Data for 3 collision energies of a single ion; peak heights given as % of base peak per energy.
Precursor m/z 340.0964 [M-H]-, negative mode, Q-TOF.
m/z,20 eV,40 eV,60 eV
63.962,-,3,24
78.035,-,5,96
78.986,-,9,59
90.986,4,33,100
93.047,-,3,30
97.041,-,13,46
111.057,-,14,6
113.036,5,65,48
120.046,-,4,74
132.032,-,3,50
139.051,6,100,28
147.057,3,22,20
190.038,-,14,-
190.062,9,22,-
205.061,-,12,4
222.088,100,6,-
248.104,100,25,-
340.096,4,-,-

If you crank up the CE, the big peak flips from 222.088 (C10H12N3O3-) to 90.986 (C2H3O2S-).
{"fragments": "248.104 C12H14N3O3-; 222.088 C10H12N3O3-; 205.061 C10H9N2O3-; 190.062 C9H8N3O2-; 190.038 C9H6N2O3-; 147.057 C8H7N2O-; 139.051 C6H7N2O2-; 120.046 C7H6NO-", "formula": "C14H19N3O5S", "smiles": "COc1ncccc1C(=O)NC(C)C(=O)N1CCS(=O)(=O)CC1", "name": "N-[1-(1,1-dioxo-1lambda6-thiomorpholin-4-yl)-1-oxopropan-2-yl]-2-methoxypyridine-3-carboxamide"}
